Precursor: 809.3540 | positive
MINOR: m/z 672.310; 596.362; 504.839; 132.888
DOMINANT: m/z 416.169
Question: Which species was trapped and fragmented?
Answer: [2M+Na]+
Question: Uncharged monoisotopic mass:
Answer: 393.1819
Question: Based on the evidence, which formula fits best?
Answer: C20H28ClN3O3
Question: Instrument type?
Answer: Bruker timsTOF Pro 2
Question: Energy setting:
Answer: 40 eV
Question: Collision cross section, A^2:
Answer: 226.7
